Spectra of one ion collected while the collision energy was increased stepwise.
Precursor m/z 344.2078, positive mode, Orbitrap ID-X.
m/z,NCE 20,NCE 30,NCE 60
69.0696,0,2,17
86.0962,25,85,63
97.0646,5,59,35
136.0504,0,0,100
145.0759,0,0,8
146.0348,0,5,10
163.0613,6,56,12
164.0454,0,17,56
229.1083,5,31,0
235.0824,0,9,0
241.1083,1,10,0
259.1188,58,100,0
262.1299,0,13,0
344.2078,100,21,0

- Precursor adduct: [M+H]+
- MS2 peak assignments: 262.1299 C12H16N5O2+, 259.1188 C13H15N4O2+, 241.1083 C13H13N4O+, 229.1083 C12H13N4O+, 163.0613 C7H7N4O+, 146.0348 C7H4N3O+, 97.0646 C6H9O+, 86.0962 C5H12N+
- What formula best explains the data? C18H25N5O2
- Proposed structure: O=C(NCC1(N2CCCCC2)CCOCC1)c1ccc2[nH]cnc2n1
- Compound: N-{[4-(piperidin-1-yl)oxan-4-yl]methyl}-3H-imidazo[4,5-b]pyridine-5-carboxamide
